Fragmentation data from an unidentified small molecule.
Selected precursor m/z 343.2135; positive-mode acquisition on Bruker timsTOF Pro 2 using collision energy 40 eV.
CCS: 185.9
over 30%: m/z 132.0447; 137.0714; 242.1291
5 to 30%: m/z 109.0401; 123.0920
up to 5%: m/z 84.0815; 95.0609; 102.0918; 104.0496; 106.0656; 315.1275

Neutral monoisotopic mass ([M+H]+): 343.2135 - 1.0073 = 342.2062 Da
Candidates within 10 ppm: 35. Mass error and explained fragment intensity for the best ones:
C16H27FN4O3 -1.4 ppm, 45%
C19H26N4O2 +1.9 ppm, 100%
C12H23FN10O +6.4 ppm, 100%
Candidate C19H26N4O2 preferred (+1.9 ppm, RDBE 9); candidates such as C12H23FN10O achieve the same coverage only with more heteroatom kinds.
Going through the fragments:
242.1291 C14H16N3O+, loss of C5H11NO
137.0714 C7H9N2O+, loss of C12H18N2O
132.0447 C8H6NO+, loss of C11H21N3O
109.0401 C5H5N2O+, loss of C14H22N2O
102.0918 C5H12NO+, loss of C14H15N3O
Substructure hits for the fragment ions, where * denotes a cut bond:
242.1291 *Cc1ccccc1NC(=O)c1cnn(CC)c1C
137.0714 *C(=O)c1cnn(CC)c1C
132.0447 *Cc1ccccc1NC(*)=O
109.0401 *C(=O)c1cnn(*)c1C
This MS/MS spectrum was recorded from CCn1ncc(C(=O)Nc2ccccc2CN2CCC(O)CC2)c1C, which has the formula C19H26N4O2.
